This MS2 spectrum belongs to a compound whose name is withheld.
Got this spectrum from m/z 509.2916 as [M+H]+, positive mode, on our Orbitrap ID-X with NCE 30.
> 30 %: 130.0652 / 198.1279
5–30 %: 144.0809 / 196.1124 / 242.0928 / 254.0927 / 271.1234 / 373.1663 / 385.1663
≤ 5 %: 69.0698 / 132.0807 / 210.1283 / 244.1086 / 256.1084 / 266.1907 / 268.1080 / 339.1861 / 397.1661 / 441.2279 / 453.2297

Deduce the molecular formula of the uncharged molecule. C32H36N4O2. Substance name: Amauromine. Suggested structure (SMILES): C=CC(C)(C)C12CC3C(=O)N4C(CC5(C(C)(C)C=C)c6ccccc6NC45)C(=O)N3C1Nc1ccccc12.
